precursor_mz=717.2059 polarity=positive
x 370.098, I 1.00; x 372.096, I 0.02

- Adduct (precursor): [2M+Na]+
- what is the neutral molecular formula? C17H15F2N3O3
- MS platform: Bruker timsTOF Pro 2
- Collision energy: 40 eV
- CCS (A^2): 243.3
